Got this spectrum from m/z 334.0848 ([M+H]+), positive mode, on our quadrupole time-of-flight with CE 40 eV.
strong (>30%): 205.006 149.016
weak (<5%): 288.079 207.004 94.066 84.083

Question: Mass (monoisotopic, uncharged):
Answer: 333.0768
Question: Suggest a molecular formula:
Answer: C17H16ClNO4
Question: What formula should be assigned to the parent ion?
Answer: C17H17ClNO4+
Question: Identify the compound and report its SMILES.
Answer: O=C(O)C1CCCN(C(=O)c2ccc(-c3ccccc3Cl)o2)C1
